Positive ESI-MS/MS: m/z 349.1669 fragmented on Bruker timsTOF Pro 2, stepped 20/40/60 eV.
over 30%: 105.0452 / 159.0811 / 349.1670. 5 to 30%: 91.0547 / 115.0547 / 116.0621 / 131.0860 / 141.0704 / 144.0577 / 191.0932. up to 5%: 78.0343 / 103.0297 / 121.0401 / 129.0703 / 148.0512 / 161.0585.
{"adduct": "[M+H]+", "neutral_mass": "348.1586", "formula": "C20H20N4O2", "fragments": "159.0811 C11H11O+, 144.0577 C8H6N3+, 141.0704 C11H9+, 131.0860 C10H11+, 115.0547 C9H7+", "smiles": "Cc1cccc(C2CC2C(=O)N(C)Cc2nc(-c3cccnc3)no2)c1", "name": "N-methyl-2-(3-methylphenyl)-N-{[3-(pyridin-3-yl)-1,2,4-oxadiazol-5-yl]methyl}cyclopropane-1-carboxamide"}
